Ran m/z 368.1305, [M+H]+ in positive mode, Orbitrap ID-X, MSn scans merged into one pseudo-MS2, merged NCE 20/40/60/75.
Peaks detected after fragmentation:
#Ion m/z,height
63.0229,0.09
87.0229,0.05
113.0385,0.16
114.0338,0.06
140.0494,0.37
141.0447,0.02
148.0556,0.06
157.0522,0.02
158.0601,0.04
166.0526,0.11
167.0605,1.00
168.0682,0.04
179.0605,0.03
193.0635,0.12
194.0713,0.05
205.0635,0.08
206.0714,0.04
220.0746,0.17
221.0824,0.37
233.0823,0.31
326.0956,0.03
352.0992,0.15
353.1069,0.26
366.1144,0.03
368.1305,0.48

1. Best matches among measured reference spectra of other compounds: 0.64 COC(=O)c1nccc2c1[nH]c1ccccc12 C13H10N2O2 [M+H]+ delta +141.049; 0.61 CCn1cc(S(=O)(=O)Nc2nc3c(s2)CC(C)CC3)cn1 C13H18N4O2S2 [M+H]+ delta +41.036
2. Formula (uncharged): C22H14FN5
3. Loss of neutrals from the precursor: CH3 (a methyl radical) to 353.1069
4. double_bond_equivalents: 18
5. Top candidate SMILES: Cc1[nH]c2ccc(F)cc2c1-c1nc2c3cccnc3c3ncccc3c2[nH]1
